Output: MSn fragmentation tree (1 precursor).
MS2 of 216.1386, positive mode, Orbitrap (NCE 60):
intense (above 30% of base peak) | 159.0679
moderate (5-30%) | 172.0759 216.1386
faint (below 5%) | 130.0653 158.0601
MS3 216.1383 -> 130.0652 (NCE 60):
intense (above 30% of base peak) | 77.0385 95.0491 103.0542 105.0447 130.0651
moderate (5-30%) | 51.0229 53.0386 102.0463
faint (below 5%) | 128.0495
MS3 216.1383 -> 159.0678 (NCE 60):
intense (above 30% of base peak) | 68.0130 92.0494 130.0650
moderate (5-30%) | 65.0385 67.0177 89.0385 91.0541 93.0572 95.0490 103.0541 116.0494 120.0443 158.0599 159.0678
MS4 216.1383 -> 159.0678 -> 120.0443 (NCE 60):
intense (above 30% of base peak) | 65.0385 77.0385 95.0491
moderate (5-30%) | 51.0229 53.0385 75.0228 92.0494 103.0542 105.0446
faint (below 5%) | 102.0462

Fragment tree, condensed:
C14H18NO+ -(C5H10O)-> C9H8N+
C14H18NO+ -(C4H9)-> C10H9NO+ -(C3H3)-> C7H6NO+
{"adduct": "[M+H]+", "formula": "C14H17NO", "smiles": "CCCCCc1cc(=O)c2ccccc2[nH]1", "name": "2-Pentyl-1H-quinolin-4-one"}
